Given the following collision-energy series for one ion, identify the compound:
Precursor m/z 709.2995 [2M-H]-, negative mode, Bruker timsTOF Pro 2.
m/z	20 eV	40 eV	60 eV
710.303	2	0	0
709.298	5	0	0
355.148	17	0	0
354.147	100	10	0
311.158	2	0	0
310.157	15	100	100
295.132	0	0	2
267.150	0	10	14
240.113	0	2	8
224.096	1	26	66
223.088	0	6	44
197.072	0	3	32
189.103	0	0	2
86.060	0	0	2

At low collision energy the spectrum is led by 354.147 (C19H20N3O4-); at high energy, 310.157 (C18H20N3O2-) takes over.
- Key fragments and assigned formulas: 354.147 C19H20N3O4-, 310.157 C18H20N3O2-, 223.088 C14H11N2O-, 197.072 C12H9N2O-
- Determine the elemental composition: C19H21N3O4
- SMILES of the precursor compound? CC(NC(=O)C(C)(C)C(=O)O)c1ccc(NC(=O)c2ccncc2)cc1
